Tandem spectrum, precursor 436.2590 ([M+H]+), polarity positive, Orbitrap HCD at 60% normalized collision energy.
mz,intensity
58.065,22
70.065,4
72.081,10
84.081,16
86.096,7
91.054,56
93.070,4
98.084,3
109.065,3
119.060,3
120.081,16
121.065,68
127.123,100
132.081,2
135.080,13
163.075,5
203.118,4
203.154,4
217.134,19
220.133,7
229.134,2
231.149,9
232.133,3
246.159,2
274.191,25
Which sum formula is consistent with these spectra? C26H33N3O3
Annotated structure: COc1ccccc1CCC(=O)N1CCCN(C2CCN(Cc3ccccc3)C2=O)CC1
Compound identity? 1-BENZYL-3-{4-[3-(2-METHOXYPHENYL)PROPANOYL]-1,4-DIAZEPAN-1-YL}PYRROLIDIN-2-ONE
